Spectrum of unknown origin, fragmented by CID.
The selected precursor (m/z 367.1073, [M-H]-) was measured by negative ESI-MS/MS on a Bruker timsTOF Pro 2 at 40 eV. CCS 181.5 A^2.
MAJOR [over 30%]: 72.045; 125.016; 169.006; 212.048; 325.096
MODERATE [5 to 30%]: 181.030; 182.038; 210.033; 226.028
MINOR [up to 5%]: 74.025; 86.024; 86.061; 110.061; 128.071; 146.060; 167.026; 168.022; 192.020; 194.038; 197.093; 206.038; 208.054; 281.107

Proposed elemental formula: C17H21ClN2O5
Any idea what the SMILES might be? O=C(c1ccc(Cl)c(C)c1)N1CCOC(CN(CC(=O)O)C(C)=O)C1
